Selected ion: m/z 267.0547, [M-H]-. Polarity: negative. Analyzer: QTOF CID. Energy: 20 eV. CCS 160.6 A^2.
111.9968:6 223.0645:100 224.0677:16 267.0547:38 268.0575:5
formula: C12H13ClN2O3
precursor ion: C12H12ClN2O3-
name: 1-(5-chloropyridine-2-carbonyl)piperidine-3-carboxylic acid
smiles: O=C(O)C1CCCN(C(=O)c2ccc(Cl)cn2)C1
